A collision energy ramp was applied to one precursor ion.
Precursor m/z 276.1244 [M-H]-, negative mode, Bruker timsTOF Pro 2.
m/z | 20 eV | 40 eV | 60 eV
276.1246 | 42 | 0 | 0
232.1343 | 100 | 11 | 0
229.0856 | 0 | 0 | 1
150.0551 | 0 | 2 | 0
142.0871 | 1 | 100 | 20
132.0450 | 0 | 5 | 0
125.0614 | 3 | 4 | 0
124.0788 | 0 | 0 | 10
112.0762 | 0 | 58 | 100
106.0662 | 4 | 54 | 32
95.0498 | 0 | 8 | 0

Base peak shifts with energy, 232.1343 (C14H18NO2-) first, then 112.0762 (C6H10NO-) at the top of the ramp.
Question: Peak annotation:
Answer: 232.1343 C14H18NO2-; 142.0871 C7H12NO2-; 112.0762 C6H10NO-; 106.0662 C7H8N-
Question: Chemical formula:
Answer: C15H19NO4
Question: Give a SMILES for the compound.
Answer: Cc1ccc(C(=O)O)cc1NC(=O)CC1CCOCC1
Question: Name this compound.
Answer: 4-methyl-3-[2-(oxan-4-yl)acetamido]benzoic acid
